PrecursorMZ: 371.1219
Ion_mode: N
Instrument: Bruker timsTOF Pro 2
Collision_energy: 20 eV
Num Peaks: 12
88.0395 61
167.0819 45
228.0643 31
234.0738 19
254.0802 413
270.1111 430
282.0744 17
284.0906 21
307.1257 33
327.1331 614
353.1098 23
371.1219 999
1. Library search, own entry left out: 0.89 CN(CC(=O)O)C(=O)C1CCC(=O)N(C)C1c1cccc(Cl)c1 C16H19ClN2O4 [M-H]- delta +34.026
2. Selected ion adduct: [M-H]-
3. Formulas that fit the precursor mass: C17H19F3N2O4 (-1.4 ppm), C19H23ClF2O3 (-3.2 ppm), C24H21O2P (+3.4 ppm), C12H22F2N4O5S (+3.4 ppm), C18H15F3N6 (-5.0 ppm); 109 CHNOPSFCl formulas within 10 ppm
4. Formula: C17H19F3N2O4
5. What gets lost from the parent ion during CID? CO2 (carbon dioxide) to 327.1331
6. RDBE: 8
7. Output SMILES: CN(CC(=O)O)C(=O)C1CCC(=O)N(C)C1c1ccc(C(F)(F)F)cc1
